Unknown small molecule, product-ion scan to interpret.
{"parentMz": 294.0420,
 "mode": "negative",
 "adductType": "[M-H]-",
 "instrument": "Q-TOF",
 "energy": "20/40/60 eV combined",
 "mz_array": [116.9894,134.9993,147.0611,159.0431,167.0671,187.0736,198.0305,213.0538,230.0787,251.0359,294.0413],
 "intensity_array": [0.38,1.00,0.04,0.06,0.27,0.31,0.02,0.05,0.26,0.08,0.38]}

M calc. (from [M-H]-): 294.0420 + 1.0073 = 295.0493 Da
Only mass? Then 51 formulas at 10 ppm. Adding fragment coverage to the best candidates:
C11H12F3NO3S +0.9 ppm, 100%
C9H9N7O3S +1.8 ppm, 87%
C8H13N3O7S +6.3 ppm, 78%
Fragment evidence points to C11H12F3NO3S; deviation +0.9 ppm, 5 rings plus double bonds.
Proposed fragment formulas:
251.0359 C10H10F3O2S-, loss of isocyanic acid (CHNO)
159.0431 C8H6F3-, loss of C3H5NO3S
134.9993 C3H5NO3S-, loss of C8H6F3
116.9894 C3H3NO2S-, loss of C8H8F3O
Explained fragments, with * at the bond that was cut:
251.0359 *C(C)S(=O)(=O)Cc1cccc(C(F)(F)F)c1
159.0431 *Cc1cccc(C(F)(F)F)c1
134.9993 *S(=O)(=O)C(C)C(N)=O
Answer: C11H12F3NO3S, CC(C(N)=O)S(=O)(=O)Cc1cccc(C(F)(F)F)c1
FYI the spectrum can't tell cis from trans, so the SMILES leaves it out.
